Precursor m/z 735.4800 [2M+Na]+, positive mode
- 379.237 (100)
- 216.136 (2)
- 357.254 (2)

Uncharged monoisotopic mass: 356.2464
What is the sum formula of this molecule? C22H32N2O2
Contained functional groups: amide; aniline nitrogen; benzene ring
Write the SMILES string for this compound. C1COCCC12CN(C(C)C(=O)NC1CCC(C)CC1)c1ccccc12
What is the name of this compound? 2-{1,2-dihydrospiro[indole-3,4'-oxan]-1-yl}-N-(4-methylcyclohexyl)propanamide
Instrument: Bruker timsTOF Pro 2
CE: 20/40/60 eV combined
Collision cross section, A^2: 275.8
